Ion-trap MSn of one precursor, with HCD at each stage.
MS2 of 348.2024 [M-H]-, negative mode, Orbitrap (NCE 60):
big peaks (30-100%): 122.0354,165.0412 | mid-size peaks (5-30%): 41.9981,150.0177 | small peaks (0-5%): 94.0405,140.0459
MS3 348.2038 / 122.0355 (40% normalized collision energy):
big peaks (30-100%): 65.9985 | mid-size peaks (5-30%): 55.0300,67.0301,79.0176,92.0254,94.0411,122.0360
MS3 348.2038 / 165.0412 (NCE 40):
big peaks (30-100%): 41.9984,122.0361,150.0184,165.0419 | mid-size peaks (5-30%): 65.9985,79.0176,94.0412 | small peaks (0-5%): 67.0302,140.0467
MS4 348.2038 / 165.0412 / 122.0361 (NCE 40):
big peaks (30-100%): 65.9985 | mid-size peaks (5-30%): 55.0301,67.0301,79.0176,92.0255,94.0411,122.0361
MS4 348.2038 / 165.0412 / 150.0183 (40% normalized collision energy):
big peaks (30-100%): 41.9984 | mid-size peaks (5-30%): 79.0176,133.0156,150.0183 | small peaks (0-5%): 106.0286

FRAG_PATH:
C17H26N5O3-, minus C11H21NO gives C6H5N4O2-, minus CHNO gives C5H4N3O-
C17H26N5O3-, minus C11H21NO gives C6H5N4O2-, minus CH3 gives C5H2N4O2-
Q: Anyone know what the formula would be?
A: C17H27N5O3
Q: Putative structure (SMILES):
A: CC(C)CN(CC(C)C)C(=O)CCn1c(=O)c2[nH]cnc2n(C)c1=O
